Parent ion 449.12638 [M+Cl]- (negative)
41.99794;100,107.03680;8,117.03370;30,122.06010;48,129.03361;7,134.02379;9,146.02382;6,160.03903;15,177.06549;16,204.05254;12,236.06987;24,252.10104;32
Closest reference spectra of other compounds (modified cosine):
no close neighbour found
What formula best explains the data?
C25H22N2O4
Can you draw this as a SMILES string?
COc1cccc(NC(=O)C(Cc2ccccc2)NC(=O)c2cc3ccccc3o2)c1
Name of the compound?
EiM08-08779
MS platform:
Orbitrap ID-X
Collision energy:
NCE 60
